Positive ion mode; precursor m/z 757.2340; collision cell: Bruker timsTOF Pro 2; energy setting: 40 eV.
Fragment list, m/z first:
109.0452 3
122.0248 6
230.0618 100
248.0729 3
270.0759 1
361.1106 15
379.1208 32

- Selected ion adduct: [2M+H]+
- Molecular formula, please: C20H15FN4O3
- Give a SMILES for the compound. O=C(Nc1ccc2[nH]c(=O)[nH]c2c1)c1cccnc1OCc1ccccc1F
